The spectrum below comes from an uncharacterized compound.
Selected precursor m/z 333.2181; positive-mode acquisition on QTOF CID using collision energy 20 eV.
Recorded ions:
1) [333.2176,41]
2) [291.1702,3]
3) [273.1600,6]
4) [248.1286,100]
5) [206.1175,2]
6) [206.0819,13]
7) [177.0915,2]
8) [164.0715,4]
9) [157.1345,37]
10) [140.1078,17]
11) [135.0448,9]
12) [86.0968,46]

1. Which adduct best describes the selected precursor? [M+H]+
2. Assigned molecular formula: C19H28N2O3
3. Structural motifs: amide, benzene ring, piperidine
4. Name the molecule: N-[3-oxo-3-(piperidin-1-yl)propyl]-2-[2-(propan-2-yloxy)phenyl]acetamide
5. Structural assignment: CC(C)Oc1ccccc1CC(=O)NCCC(=O)N1CCCCC1
